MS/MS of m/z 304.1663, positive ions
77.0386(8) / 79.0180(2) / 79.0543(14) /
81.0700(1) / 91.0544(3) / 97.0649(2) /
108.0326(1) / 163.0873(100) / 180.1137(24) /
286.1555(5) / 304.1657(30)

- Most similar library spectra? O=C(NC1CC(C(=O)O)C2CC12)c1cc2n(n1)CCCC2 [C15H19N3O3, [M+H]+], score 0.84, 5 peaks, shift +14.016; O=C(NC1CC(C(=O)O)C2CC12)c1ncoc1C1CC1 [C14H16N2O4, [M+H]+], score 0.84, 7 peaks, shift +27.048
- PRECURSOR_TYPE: [M+H]+
- What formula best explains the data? C16H21N3O3
- Which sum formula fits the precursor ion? C16H22N3O3+
- Structure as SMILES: CC1CCCc2cc(C(=O)NC3CC(C(=O)O)C4CC34)nn21
- Instrument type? Bruker timsTOF Pro 2
- CE: stepped 20/40/60 eV
- Collision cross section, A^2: 172.2
